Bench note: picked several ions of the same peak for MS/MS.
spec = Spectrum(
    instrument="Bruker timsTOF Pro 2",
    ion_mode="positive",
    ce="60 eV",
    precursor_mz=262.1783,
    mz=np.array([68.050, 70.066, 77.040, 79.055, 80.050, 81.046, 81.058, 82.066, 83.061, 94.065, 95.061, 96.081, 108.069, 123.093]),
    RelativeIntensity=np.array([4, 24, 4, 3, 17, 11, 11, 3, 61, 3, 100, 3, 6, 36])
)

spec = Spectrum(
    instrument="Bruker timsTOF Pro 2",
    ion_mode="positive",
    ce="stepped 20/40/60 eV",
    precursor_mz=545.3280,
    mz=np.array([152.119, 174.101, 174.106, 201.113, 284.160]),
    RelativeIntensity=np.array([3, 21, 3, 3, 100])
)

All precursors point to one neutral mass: 261.1710 from 262.1783 as [M+H]+, 261.1694 from 545.3280 as [2M+Na]+.
{"formula": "C12H19N7", "fragments": "from the [M+H]+ precursor, 123.093 C7H11N2+; 95.061 C5H7N2+; 83.061 C4H7N2+; 80.050 C5H6N+; 70.066 C4H8N+", "smiles": "Cc1cnn(CC(C)NCc2nnnn2C2CC2)c1"}
